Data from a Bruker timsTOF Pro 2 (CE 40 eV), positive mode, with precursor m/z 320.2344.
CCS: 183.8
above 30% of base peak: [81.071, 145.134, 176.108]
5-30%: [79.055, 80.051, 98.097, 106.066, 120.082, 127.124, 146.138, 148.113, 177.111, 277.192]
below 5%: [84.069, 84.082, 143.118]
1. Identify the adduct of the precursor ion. [M+H]+
2. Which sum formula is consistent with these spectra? C18H29N3O2
3. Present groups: amide, alcohol, tertiary amine, piperazine
4. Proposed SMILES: CC(O)CN1CCN(C(=O)C2CCC(n3cccc3)CC2)CC1
5. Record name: 1-{4-[4-(1H-pyrrol-1-yl)cyclohexanecarbonyl]piperazin-1-yl}propan-2-ol
